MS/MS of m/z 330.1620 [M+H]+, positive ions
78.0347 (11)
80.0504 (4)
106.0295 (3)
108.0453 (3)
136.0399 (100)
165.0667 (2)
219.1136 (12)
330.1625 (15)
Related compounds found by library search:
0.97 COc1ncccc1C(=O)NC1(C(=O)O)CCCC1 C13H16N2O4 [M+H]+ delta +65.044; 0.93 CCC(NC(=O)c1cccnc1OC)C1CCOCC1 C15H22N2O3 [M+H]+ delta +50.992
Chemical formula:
C18H20FN3O2
Functional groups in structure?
amide; methoxy; aniline nitrogen; benzene ring; pyridine; piperidine; aryl fluoride
Proposed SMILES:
COc1ncccc1C(=O)N1CCC(Nc2ccc(F)cc2)CC1
Instrument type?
Bruker timsTOF Pro 2
CE:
20/40/60 eV combined
Collision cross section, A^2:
173.3
